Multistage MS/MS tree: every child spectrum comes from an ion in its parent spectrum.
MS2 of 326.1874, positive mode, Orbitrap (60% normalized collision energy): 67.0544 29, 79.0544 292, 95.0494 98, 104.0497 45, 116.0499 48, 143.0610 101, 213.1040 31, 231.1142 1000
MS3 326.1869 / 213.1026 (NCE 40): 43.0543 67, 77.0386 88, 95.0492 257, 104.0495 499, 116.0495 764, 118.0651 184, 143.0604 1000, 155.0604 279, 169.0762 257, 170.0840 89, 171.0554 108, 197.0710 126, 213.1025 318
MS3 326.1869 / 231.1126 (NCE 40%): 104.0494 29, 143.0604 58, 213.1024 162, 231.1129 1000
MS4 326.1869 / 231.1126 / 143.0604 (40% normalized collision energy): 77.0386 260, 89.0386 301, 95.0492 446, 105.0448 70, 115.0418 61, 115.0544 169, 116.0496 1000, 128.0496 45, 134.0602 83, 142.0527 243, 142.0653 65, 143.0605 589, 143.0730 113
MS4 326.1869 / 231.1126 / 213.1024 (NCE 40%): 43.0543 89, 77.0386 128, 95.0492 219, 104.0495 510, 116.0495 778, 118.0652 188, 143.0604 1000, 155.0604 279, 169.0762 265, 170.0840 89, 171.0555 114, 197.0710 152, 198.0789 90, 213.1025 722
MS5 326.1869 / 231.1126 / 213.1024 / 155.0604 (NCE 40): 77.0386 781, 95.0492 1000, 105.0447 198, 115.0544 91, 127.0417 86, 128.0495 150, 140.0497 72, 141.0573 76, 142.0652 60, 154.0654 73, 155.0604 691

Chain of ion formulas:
C19H24N3O2+, minus C6H11NO gives C13H13N2O+
C19H24N3O2+, minus C6H9N gives C13H15N2O2+, minus C4H8O2 gives C9H7N2+
C19H24N3O2+, minus C6H9N gives C13H15N2O2+, minus H2O gives C13H13N2O+, minus C3H6O gives C10H7N2+
1. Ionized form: [M+H]+
2. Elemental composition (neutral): C19H23N3O2
3. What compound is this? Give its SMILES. CC(C)c1cc(C(=O)NC2C=CC(CO)C2)nn1-c1ccccc1
